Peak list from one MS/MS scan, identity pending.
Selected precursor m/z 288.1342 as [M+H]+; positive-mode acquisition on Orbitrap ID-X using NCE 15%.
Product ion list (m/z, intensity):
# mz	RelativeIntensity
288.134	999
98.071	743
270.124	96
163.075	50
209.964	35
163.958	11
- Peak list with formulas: 270.124 C15H16N3O2+; 163.075 C10H11O2+; 98.071 C4H8N3+
- What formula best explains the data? C15H17N3O3
- Functional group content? amide, methoxy, benzene ring, pyrazole
- Which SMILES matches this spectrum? COc1ccc2c(c1)CC(C(=O)Nc1cc(C)[nH]n1)CO2
